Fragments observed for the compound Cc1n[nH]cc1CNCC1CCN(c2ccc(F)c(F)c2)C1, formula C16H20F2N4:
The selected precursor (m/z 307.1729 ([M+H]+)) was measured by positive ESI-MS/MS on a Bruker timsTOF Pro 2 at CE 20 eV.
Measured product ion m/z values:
95.061 353
196.094 79
213.120 999
CCS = 170.5
